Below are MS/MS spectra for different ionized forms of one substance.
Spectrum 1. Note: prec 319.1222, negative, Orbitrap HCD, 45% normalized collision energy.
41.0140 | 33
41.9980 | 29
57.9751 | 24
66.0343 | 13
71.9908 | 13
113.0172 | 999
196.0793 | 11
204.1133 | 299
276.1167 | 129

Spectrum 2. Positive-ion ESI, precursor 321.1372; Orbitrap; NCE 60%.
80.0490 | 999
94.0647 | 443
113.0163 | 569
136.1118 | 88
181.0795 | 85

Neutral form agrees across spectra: 320.1295 from 319.1222 as [M-H]-, 320.1299 from 321.1372 as [M+H]+.
Q: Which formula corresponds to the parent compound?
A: C15H20N4O2S
Q: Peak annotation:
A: from the [M+H]+ precursor, 181.0795 C9H13N2S+, 136.1118 C9H14N+, 113.0163 C4H5N2S+, 94.0647 C6H8N+, 80.0490 C5H6N+
Q: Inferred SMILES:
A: CC(C)CC(C(=O)Nc1nc(CC(N)=O)cs1)n1cccc1
